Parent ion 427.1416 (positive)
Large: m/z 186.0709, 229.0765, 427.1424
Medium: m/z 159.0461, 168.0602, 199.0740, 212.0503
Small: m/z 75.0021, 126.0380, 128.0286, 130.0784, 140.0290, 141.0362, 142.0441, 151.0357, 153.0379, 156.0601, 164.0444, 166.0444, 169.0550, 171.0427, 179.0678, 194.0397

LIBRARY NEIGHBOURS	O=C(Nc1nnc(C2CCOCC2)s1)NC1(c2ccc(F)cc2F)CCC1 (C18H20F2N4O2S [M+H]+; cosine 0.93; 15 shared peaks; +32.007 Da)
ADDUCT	[M+H]+
FORMULA	C19H21F3N4O2S
SMILES	O=C(Nc1nnc(C2CCOCC2)s1)NC1(c2cccc(C(F)(F)F)c2)CCC1
NAME	1-[5-(oxan-4-yl)-1,3,4-thiadiazol-2-yl]-3-{1-[3-(trifluoromethyl)phenyl]cyclobutyl}urea
INSTRUMENT	Bruker timsTOF Pro 2
COLLISION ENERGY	20/40/60 eV combined
CCS	199.8
